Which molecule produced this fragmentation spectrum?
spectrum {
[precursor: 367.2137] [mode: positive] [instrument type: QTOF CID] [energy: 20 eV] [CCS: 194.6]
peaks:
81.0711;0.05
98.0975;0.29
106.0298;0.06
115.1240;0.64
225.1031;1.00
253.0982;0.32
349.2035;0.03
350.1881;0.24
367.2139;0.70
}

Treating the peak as [M+H]+ leaves a neutral of 367.2137 - 1.0073 = 366.2064 Da.
Elemental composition C21H26N4O2 (+2.3 ppm, RDBE 11), picked from 40 formulas within 10 ppm.
The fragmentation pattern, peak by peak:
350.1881 C21H24N3O2+, loss of ammonia (H3N)
349.2035 C21H25N4O+, loss of water (H2O)
253.0982 C15H13N2O2+, loss of C6H14N2
225.1031 C14H13N2O+, loss of C7H14N2O
115.1240 C6H15N2+, loss of C15H12N2O2
106.0298 C6H4NO+, loss of C15H23N3O
98.0975 C6H12N+, loss of C15H15N3O2
81.0711 C6H9+, loss of C15H18N4O2
Fragment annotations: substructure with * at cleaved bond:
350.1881 *C1CCC(NC(=O)C(Cc2ccccc2)NC(=O)c2cccnc2)CC1
253.0982 *C(=O)C(Cc1ccccc1)NC(=O)c1cccnc1
225.1031 *C(Cc1ccccc1)NC(=O)c1cccnc1
115.1240 *NC1CCC(N)CC1
Taken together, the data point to NC1CCC(NC(=O)C(Cc2ccccc2)NC(=O)c2cccnc2)CC1 (C21H26N4O2).
